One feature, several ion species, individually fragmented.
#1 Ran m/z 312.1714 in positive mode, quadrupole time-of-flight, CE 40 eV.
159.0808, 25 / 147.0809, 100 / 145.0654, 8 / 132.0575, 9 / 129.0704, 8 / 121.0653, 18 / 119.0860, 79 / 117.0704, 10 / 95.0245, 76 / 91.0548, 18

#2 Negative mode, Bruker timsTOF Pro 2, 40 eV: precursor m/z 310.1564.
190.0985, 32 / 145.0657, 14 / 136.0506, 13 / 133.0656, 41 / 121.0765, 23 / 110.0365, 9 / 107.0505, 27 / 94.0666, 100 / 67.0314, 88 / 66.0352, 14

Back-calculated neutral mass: 311.1641 from 312.1714 as [M+H]+, 311.1637 from 310.1564 as [M-H]-.
{"formula": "C18H21N3O2", "fragments": "from the [M-H]- precursor, 190.0985 C10H12N3O-, 133.0656 C9H9O-, 121.0765 C7H9N2-, 107.0505 C7H7O-, 67.0314 C3H3N2-", "smiles": "c1ccc(C)c2c1CC(NC(=O)c1ccnn1C1CCC1)CO2", "name": "1-cyclobutyl-N-(8-methyl-3,4-dihydro-2H-1-benzopyran-3-yl)-1H-pyrazole-5-carboxamide"}
